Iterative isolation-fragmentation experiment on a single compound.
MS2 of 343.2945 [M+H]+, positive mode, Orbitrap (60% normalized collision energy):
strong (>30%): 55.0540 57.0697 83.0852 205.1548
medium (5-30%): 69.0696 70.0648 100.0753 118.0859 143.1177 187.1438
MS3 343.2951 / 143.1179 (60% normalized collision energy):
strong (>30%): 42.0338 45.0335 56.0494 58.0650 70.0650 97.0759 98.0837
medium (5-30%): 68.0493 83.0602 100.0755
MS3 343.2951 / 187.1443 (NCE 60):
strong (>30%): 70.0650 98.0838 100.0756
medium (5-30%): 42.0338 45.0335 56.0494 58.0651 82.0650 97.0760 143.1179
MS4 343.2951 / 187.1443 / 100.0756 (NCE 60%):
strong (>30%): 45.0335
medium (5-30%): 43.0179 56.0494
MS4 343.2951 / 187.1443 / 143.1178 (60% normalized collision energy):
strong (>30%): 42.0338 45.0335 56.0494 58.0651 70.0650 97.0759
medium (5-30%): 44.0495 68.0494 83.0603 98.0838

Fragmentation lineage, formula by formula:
C19H39N2O3+, minus C12H24O2 gives C7H15N2O+
C19H39N2O3+, minus C10H20O gives C9H19N2O2+, minus C4H9NO gives C5H10NO+
C19H39N2O3+, minus C10H20O gives C9H19N2O2+, minus C2H4O gives C7H15N2O+
1. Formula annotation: C19H38N2O3
2. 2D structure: CC(C)(C)C1CCC(OCC(O)CN2CCN(CCO)CC2)CC1
